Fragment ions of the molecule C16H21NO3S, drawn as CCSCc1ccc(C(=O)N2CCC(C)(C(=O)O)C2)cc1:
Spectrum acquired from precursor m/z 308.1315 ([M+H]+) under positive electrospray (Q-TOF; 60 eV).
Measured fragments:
MINOR [up to 5%]: 121.011 / 123.027 / 151.058 / 179.052 | MODERATE [5 to 30%]: 122.018 | MAJOR [over 30%]: 89.039 / 90.047 / 118.042
CCS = 177.9
